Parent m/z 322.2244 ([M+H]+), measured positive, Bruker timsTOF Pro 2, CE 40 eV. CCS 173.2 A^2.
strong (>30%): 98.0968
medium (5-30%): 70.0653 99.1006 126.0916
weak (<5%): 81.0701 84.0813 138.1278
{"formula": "C16H27N5O2", "name": "2-[cyclopropyl(ethyl)amino]-N-[(1S,2R)-2-[4-(hydroxymethyl)-1H-1,2,3-triazol-1-yl]cyclohexyl]acetamide", "smiles": "CCN(CC(=O)NC1CCCCC1n1cc(CO)nn1)C1CC1"}
